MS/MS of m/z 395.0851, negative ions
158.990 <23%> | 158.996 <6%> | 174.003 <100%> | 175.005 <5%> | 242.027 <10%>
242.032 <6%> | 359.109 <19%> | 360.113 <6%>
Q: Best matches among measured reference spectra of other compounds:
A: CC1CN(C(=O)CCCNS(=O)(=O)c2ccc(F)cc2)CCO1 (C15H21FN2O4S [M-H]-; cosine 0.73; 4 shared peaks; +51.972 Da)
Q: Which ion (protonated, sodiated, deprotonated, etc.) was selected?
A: [M+Cl]-
Q: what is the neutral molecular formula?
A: C15H21FN2O5S
Q: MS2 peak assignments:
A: 359.109 C15H20FN2O5S-, 174.003 C6H5FNO2S-
Q: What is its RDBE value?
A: 6
Q: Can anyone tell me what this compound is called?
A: 4-(4-fluorobenzenesulfonamido)-N-[3-(hydroxymethyl)oxolan-3-yl]butanamide
Q: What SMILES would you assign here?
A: O=C(CCCNS(=O)(=O)c1ccc(F)cc1)NC1(CO)CCOC1
Q: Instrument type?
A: Bruker timsTOF Pro 2
Q: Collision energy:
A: 40 eV
Q: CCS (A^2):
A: 182.4
